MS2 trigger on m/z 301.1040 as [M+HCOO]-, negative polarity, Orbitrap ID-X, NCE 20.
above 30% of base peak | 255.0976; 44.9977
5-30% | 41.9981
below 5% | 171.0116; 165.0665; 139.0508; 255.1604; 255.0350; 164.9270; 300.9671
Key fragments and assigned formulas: 255.0976 C11H15N2O5-, 41.9981 CNO-. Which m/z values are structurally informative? 41.9981 = cyanate. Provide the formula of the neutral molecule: C11H16N2O5. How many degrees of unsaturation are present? 5. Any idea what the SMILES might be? CCc1cn(C2CC(O)C(CO)O2)c(=O)[nH]c1=O. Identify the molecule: edoxudine.
